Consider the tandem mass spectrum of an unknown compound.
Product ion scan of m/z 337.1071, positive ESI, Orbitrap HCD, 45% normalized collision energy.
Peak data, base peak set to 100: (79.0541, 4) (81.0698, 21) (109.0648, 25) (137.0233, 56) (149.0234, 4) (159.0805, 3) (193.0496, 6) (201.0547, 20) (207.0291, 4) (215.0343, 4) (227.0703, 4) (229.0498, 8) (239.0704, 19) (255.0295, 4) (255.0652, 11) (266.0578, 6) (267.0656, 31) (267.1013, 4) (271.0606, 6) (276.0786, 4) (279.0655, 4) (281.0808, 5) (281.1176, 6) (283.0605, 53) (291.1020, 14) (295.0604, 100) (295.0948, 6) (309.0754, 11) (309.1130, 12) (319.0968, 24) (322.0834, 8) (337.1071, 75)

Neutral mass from [M+H]+: 337.1071 - 1.0073 = 336.0998 Da.
45 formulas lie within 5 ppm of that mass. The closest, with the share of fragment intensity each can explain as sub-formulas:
C20H16O5 +0.1 ppm, 99%
C18H18F2O2S +0.8 ppm, 99%
C10H14F2N6O5 +1.3 ppm, 98%
Fragment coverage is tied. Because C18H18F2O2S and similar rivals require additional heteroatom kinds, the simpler C20H16O5 is chosen (+0.1 ppm; RDBE 13).
With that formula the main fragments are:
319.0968 C20H15O4+, loss of water (H2O)
309.1130 C19H17O4+, loss of carbon monoxide (CO)
295.0604 C17H11O5+, loss of C3H6
291.1020 C19H15O3+, loss of CH2O2
267.0656 C16H11O4+, loss of C4H6O
Candidate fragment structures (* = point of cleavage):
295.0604 *C=Cc1c(O*)ccc(-c2coc3cc(O)ccc3c2=O)c1O
Pretty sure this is Glabrone, C20H16O5, SMILES CC1(C)C=Cc2c(ccc(-c3coc4cc(O)ccc4c3=O)c2O)O1.
To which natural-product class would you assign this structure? Shikimates and Phenylpropanoids / Isoflavonoids
